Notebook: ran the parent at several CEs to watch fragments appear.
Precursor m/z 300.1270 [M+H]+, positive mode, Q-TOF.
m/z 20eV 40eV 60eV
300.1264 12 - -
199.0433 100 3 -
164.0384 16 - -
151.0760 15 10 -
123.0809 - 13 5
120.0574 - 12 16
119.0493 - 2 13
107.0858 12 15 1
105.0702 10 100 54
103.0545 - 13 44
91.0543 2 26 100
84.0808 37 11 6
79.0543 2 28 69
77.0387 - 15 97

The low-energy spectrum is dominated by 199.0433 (C9H11O3S+), the high-energy spectrum by 91.0543 (C7H7+).
Label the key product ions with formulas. 199.0433 C9H11O3S+, 164.0384 C5H10NO3S+, 123.0809 C8H11O+, 120.0574 C8H8O+, 119.0493 C8H7O+, 107.0858 C8H11+, 105.0702 C8H9+, 103.0545 C8H7+
Formula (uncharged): C14H21NO4S
Top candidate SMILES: COc1cc(C)c(C)cc1S(=O)(=O)NCC1CCCO1
